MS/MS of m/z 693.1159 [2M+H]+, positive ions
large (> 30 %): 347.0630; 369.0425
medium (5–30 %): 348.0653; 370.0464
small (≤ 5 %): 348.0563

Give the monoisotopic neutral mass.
346.0547
Determine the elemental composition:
C12H12F2N4O4S
Which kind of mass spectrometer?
Bruker timsTOF Pro 2
Energy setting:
20 eV
Collision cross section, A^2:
234.3
